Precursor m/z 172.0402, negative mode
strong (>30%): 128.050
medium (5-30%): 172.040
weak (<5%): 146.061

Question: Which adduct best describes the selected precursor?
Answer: [M-H]-
Question: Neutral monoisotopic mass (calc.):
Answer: 173.0477
Question: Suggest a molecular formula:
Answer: C10H7NO2
Question: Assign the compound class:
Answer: Quinolines and derivatives / Quinoline carboxylic acids
Question: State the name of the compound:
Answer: Quinoline-4-carboxylic acid
Question: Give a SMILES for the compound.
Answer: O=C(O)c1ccnc2ccccc12
Question: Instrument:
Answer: Orbitrap ID-X
Question: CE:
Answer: 20% (normalized)
